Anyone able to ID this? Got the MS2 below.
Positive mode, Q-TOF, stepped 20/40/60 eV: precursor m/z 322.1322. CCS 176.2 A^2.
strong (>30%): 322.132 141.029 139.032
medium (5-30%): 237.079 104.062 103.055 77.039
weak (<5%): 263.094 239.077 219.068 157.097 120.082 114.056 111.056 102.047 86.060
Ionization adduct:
[M+H]+
Mass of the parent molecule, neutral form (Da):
321.1244
Calculated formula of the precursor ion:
C16H21ClN3O2+
Determine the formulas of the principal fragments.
139.032 C8H8Cl+; 111.056 C5H7N2O+; 104.062 C8H8+; 103.055 C8H7+; 77.039 C6H5+
Write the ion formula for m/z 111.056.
C5H7N2O+
Which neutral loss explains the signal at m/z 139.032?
C8H13N3O2
Which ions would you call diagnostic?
77.039 = phenyl
Elemental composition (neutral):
C16H20ClN3O2
Equivalents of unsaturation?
8
Detected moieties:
secondary amine; benzene ring; pyrazole; aryl chloride
Candidate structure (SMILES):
Cc1cc(Cl)cc(CNC2COCC2Oc2cnn(C)c2)c1
